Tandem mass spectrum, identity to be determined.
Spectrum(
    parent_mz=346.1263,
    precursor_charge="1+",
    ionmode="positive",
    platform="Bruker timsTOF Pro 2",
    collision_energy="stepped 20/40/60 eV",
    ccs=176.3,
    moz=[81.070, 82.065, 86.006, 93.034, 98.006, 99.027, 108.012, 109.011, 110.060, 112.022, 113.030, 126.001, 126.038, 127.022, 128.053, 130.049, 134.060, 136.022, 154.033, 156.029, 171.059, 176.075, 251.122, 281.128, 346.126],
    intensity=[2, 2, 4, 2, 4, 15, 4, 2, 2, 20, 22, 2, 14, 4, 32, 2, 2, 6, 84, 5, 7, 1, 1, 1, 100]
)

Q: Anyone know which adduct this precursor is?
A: [M+H]+
Q: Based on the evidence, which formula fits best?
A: C14H23N3O3S2
Q: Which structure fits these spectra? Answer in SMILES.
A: CC(C)c1ncsc1C(=O)NC1CCCC1CNS(C)(=O)=O
